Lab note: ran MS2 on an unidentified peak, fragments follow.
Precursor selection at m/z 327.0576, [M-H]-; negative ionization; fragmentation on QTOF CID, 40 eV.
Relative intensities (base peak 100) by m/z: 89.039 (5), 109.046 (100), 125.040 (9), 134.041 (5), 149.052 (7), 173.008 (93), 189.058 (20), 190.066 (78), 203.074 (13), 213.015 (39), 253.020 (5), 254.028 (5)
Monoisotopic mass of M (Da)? 328.0642. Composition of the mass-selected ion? C12H12FN4O4S-. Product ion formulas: 173.008 C7H6FO2S-; 109.046 C7H6F-; 89.039 C7H5-. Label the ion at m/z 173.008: C7H6FO2S-. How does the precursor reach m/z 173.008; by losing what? C5H6N4O2. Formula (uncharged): C12H13FN4O4S. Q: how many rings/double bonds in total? 8. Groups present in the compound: ester, methoxy, sulfonamide, benzene ring, aryl fluoride. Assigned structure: O(C)C(=O)Cn1cnc(NS(=O)(=O)c2cc(C)cc(F)c2)n1.
